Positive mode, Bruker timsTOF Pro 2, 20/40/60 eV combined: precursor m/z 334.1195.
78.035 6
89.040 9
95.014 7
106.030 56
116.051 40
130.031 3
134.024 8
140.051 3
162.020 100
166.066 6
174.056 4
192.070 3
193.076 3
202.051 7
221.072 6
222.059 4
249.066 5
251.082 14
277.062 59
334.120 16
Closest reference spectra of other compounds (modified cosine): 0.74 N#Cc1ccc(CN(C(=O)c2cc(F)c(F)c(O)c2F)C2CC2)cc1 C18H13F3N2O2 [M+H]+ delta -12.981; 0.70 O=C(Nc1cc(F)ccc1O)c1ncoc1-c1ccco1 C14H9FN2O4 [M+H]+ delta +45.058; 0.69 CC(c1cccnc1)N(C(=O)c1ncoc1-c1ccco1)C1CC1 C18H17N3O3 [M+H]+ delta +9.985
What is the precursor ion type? [M+H]+
Which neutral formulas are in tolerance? C19H15N3O3 (+2.6 ppm), C7H15F4N9S (+4.5 ppm), C13H16N7O2P (+5.7 ppm), C11H22F2NO6P (-9.2 ppm), C13H20ClN3O5 (+9.2 ppm); 71 CHNOPSFCl formulas within 10 ppm
Empirical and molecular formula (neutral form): C19H15N3O3
What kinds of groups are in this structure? amide; nitrile; benzene ring; furan
Annotated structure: C=CCN(Cc1ccc(C#N)cc1)C(=O)c1ncoc1-c1ccco1
